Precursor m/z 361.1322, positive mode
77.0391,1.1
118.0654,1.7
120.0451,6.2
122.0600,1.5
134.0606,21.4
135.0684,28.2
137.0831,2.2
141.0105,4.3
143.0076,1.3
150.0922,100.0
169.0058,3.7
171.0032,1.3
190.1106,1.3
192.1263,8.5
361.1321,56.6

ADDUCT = [M+H]+
FORMULA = C19H21ClN2O3
GROUPS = carboxylic acid, methoxy, tertiary amine, aniline nitrogen, benzene ring, piperazine, aryl chloride
SMILES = COc1ccccc1N1CCN(Cc2ccc(C(=O)O)c(Cl)c2)CC1
INSTRUMENT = Bruker timsTOF Pro 2
COLLISION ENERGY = 20/40/60 eV combined
CCS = 192.2
